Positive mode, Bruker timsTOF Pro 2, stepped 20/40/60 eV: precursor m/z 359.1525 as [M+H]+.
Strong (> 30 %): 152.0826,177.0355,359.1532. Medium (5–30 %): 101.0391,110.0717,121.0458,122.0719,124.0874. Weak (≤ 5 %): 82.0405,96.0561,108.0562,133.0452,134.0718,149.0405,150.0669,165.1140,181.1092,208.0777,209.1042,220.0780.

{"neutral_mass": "358.1441", "formula": "C18H19FN4O3", "smiles": "Cc1c(C(=O)N(C)CC2OCCC2c2ncn[nH]2)oc2c(F)cccc12"}
